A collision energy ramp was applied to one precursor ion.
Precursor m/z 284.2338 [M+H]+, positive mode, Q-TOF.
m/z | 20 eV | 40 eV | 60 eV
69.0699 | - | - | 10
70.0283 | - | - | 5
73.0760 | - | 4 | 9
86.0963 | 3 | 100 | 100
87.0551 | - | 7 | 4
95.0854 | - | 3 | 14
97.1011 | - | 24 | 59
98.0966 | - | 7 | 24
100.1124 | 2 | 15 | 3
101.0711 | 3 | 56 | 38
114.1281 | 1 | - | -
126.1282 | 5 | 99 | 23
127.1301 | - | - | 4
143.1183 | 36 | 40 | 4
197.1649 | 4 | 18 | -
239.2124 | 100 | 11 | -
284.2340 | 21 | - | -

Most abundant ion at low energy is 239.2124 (C14H27N2O+); at high energy it is 86.0963 (C5H12N+).
Fragments: 239.2124 C14H27N2O+; 197.1649 C11H21N2O+; 143.1183 C7H15N2O+; 126.1282 C8H16N+; 101.0711 C4H9N2O+; 100.1124 C6H14N+; 98.0966 C6H12N+; 97.1011 C7H13+
Formula: C15H29N3O2
Smiles: CCCCN(CC(N)=O)CC(=O)NC1CCC(C)CC1
